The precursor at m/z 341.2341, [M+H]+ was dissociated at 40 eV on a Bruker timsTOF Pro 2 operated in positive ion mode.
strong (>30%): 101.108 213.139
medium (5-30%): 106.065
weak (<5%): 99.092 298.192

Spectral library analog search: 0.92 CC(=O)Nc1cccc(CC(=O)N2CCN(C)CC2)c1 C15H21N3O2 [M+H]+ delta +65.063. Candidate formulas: C20H28N4O (+1.5 ppm), C17H29FN4O2 (-1.9 ppm), C14H33ClN4O3 (+8.0 ppm); 22 CHNOPSFCl formulas within 10 ppm. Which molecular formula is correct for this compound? C20H28N4O. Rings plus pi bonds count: 9. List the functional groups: amide; tertiary amine; aniline nitrogen; nitrile; benzene ring; piperazine. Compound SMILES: CN1CCN(C(=O)Cc2ccc(NC3CCCC(C#N)C3)cc2)CC1.
